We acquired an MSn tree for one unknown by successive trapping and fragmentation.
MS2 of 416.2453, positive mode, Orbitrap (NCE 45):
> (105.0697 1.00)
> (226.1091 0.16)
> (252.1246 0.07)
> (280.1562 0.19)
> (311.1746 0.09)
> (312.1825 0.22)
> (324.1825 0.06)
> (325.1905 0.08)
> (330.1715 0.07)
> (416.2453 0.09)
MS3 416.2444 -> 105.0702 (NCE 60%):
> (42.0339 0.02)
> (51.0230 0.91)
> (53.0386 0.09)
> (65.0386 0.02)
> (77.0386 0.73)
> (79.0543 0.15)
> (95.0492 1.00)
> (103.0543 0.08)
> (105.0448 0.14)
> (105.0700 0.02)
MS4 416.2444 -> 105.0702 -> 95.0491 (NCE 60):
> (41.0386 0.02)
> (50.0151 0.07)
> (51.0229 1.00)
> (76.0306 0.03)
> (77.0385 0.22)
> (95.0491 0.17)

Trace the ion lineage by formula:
C25H30N5O+ -(C17H21N5O)-> C8H9+
Ionized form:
[M+H]+
Give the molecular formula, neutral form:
C25H29N5O
Tentative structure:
COCC1CCN(c2nnc(-c3cn(C)c4ccccc34)n2CCc2ccccc2)C1
